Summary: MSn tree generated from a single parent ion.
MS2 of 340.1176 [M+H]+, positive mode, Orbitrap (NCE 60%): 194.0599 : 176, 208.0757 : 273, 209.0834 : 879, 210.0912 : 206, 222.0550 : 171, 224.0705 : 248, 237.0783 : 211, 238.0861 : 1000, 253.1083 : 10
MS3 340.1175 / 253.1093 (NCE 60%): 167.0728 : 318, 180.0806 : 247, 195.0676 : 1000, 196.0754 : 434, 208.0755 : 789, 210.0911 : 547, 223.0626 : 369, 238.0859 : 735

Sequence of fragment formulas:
C19H18NO5+, minus C3H3O3 gives C16H15NO2+
FORMULA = C19H17NO5
NAME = mofezolac
SMILES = COc1ccc(-c2noc(CC(=O)O)c2-c2ccc(OC)cc2)cc1
